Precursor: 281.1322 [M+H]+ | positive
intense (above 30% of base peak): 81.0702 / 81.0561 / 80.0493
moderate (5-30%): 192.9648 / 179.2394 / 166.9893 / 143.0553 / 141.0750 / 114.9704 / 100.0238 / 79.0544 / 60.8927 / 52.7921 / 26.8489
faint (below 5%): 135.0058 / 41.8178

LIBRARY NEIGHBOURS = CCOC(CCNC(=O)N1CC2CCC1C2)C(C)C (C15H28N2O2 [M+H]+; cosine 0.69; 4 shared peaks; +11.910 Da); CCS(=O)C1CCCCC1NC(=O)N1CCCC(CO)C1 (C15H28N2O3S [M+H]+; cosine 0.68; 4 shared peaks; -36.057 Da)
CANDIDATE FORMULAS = C7H20N8S2 (-1.1 ppm), C14H20N2O2S (+1.3 ppm), C11H18F6O (-4.5 ppm); 24 CHNOPSFCl formulas within 10 ppm
FORMULA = C14H20N2O2S
SMILES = Cc1ccc(NC(=O)NC2C3CCC(C3)C2CO)s1
INSTRUMENT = Bruker timsTOF Pro 2
COLLISION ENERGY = 60 eV
CCS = 247.3
